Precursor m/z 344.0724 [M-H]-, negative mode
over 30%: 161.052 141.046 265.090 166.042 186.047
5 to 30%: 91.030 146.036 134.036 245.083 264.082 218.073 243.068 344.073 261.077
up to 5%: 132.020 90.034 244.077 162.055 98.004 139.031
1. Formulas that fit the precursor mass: C16H13ClFN5O (+1.2 ppm), C11H18F3N3O2S2 (+1.2 ppm), C17H8FN7O (+6.5 ppm); 91 CHNOPSFCl formulas within 10 ppm
2. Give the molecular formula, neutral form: C16H13ClFN5O
3. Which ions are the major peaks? 265.090 C15H10FN4-; 161.052 C9H6FN2-; 91.030 C5H3N2-
4. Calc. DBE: 12
5. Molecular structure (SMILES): NC(=O)c1cnc(NCc2ccc(-n3ccnc3)c(F)c2)c(Cl)c1
6. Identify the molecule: 5-chloro-6-({[3-fluoro-4-(1H-imidazol-1-yl)phenyl]methyl}amino)pyridine-3-carboxamide
7. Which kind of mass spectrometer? Bruker timsTOF Pro 2
8. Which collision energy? 40 eV
9. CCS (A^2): 183.2
